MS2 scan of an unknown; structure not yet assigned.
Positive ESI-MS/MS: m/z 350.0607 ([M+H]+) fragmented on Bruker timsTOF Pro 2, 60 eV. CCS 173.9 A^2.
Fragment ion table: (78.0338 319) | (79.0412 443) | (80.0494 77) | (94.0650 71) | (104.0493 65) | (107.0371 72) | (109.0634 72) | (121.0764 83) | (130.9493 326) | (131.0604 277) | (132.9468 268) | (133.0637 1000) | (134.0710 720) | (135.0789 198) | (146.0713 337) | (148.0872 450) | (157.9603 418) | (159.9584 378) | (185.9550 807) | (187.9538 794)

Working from [M+H]+: M = 350.0607 - 1.0073 = 349.0534 Da.
Elemental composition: C14H16BrN5O, -1.1 ppm, RDBE 9.
The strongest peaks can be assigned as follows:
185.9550 C6H5BrNO+, loss of C8H12N4
157.9603 C5H5BrN+, loss of C9H12N4O
148.0872 C8H10N3+, loss of C6H7BrN2O
134.0710 C7H8N3+, loss of C7H9BrN2O
79.0412 C5H5N+, loss of C9H12BrN4O
Putative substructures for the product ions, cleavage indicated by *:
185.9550 *C(=O)c1cc(Br)cn1C
157.9603 *c1cc(Br)cn1C
134.0710 *CCC(*)c1ccc(N)nn1
79.0412 *c1cc(*)n(C)c1
The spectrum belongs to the C14H16BrN5O compound Cn1cc(Br)cc1C(=O)N1CCCC1c1ccc(N)nn1.
